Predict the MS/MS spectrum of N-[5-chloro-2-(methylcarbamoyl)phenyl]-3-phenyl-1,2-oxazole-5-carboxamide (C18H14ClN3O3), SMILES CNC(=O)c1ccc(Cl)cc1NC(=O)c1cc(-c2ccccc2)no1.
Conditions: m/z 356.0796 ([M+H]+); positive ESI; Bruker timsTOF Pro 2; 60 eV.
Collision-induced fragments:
[77.0391, 100]
[89.0389, 14]
[116.0499, 63]
[123.9954, 24]
[126.0105, 19]
[132.0444, 52]
[144.0445, 87]
[179.9850, 18]
CCS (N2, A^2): 269.0
